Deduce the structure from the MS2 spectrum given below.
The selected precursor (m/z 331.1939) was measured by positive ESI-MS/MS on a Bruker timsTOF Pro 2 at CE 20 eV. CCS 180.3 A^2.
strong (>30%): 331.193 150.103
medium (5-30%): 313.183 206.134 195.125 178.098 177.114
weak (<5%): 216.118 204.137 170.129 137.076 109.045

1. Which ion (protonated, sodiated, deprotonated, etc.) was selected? [M+H]+
2. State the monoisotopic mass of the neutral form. 330.1856
3. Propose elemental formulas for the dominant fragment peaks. 313.183 C18H22FN4+; 195.125 C9H15N4O+; 150.103 C8H12N3+
4. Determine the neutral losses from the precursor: H2O (water) to 313.183
5. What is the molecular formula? C18H23FN4O
6. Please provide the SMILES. CC(Cc1ccccc1F)NC1CCCN(c2ccn(C)n2)C1=O
7. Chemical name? 3-{[1-(2-fluorophenyl)propan-2-yl]amino}-1-(1-methyl-1H-pyrazol-3-yl)piperidin-2-one
